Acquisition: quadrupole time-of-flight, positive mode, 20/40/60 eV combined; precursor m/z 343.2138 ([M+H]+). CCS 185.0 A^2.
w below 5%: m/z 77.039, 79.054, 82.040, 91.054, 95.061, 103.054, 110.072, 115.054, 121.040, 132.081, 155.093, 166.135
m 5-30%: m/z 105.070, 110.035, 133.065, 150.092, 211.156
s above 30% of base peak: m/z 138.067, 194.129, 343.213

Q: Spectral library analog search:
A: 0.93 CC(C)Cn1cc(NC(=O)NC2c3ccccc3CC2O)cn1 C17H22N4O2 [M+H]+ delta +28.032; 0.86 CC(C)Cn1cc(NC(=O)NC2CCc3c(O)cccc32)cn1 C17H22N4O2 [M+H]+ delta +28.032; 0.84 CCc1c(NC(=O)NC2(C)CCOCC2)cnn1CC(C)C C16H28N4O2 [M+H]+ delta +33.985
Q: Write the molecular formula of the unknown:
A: C19H26N4O2
Q: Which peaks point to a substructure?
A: 77.039 = phenyl
Q: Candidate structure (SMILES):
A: CCc1c(NC(=O)NC2c3ccccc3CC2O)cnn1CC(C)C
